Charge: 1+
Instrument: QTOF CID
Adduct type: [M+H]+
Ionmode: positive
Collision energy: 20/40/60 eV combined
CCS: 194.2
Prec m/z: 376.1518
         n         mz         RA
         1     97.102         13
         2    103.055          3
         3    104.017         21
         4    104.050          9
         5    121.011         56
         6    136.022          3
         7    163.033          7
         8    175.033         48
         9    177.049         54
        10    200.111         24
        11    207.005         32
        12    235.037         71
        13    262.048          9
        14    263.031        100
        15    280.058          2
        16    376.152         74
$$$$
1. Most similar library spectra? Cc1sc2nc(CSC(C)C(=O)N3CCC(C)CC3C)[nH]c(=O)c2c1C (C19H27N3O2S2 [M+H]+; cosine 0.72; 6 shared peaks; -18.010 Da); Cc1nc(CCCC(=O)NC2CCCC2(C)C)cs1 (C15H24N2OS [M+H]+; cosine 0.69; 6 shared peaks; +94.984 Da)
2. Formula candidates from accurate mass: C12H27Cl2N5O4 (+1.4 ppm), C19H25N3OS2 (+1.7 ppm), C14H23FN5O4P (-7.1 ppm), C11H26FN5O4S2 (+9.3 ppm), C16H18F5N5 (-9.9 ppm); 92 CHNOPSFCl formulas within 10 ppm
3. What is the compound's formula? C19H25N3OS2
4. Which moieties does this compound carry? amide, thioether, benzene ring
5. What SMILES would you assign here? CC(SCc1nnc(-c2ccccc2)s1)C(=O)NC1CCCCC1C
